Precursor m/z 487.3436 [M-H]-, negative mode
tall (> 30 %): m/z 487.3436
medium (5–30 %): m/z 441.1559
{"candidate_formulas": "C23H45F5N4O (-1.0 ppm), C31H44N4O (-1.3 ppm), C30H48O5 (+1.4 ppm), C24H49N4O4P (+3.6 ppm), C29H49N2O2P (-4.7 ppm); 24 CHNOPSFCl formulas within 5 ppm", "formula": "C30H48O5", "precursor_ion": "C30H47O5-", "instrument": "Orbitrap ID-X", "collision_energy": "20% (normalized)"}
